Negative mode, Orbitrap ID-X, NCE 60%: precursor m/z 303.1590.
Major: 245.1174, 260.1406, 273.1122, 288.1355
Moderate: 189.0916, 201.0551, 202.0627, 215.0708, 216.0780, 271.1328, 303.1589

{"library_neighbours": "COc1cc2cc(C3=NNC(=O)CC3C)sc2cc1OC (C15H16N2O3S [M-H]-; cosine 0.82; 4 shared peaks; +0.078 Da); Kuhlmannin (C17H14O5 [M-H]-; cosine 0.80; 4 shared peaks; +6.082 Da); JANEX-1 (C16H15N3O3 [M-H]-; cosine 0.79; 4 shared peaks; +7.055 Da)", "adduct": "[M-H]-", "neutral_mass": "304.1675", "candidate_formulas": "C12H25N4O3P (-0.5 ppm), C8H22F2N6O4 (-2.6 ppm), C18H24O4 (-3.9 ppm); 11 CHNOPSFCl formulas within 5 ppm", "formula": "C18H24O4", "neutral_losses": "CH3 (a methyl radical) to 288.1355, CH4O (methanol) to 271.1328", "groups": "ketone; phenol; alcohol; methoxy; benzene ring", "smiles": "COc1cc2c(cc1O)C1(C)CCC(O)C(C)(C)C1CC2=O", "name": "2,6-dihydroxy-7-methoxy-1,1,4a-trimethyl-3,4,10,10a-tetrahydro-2H-phenanthren-9-one", "reported_from": "Azadirachta indica"}
